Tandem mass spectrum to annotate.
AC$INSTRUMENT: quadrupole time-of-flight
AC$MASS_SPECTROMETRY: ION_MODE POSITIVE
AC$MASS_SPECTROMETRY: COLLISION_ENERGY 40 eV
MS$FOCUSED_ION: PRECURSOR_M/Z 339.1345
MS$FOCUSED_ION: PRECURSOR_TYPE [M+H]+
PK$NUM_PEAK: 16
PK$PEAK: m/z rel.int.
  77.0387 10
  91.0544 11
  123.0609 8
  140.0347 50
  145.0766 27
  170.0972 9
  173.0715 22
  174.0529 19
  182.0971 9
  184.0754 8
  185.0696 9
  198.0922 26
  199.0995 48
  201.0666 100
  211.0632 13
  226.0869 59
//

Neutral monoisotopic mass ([M+H]+): 339.1345 - 1.0073 = 338.1272 Da
Note: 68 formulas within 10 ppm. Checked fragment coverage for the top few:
C10H20FN6O4P +1.3 ppm, 92%
C19H18N2O4 +1.7 ppm, 94%
C13H19N6O3P +4.7 ppm, 94%
C10H23N6O3PS -5.2 ppm, 87%
Tied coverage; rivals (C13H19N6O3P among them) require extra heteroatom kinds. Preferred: C19H18N2O4, +1.7 ppm, RDBE 12.
Fragment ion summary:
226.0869 C14H12NO2+, loss of C5H7NO2
211.0632 C13H9NO2+, loss of C6H10NO2
201.0666 C11H9N2O2+, loss of C8H10O2
199.0995 C13H13NO+, loss of C6H6NO3
198.0922 C13H12NO+, loss of C6H7NO3
173.0715 C10H9N2O+, loss of C9H10O3
140.0347 C6H6NO3+, loss of C13H13NO
91.0544 C7H7+, loss of C12H12N2O4
77.0387 C6H5+, loss of C13H14N2O4; phenyl
Assigned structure COCc1cc(C(=O)N(C)c2ccccc2Oc2ccccc2)no1; molecular formula C19H18N2O4.
